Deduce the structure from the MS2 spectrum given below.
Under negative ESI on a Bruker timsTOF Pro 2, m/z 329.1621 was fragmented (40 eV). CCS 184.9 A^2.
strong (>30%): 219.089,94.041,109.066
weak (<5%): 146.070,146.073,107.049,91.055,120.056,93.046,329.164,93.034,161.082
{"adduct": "[M-H]-", "formula": "C17H22N4O3", "smiles": "CCc1cc(C)c(C(=O)NC2CCOCC2Nc2ccncn2)o1"}
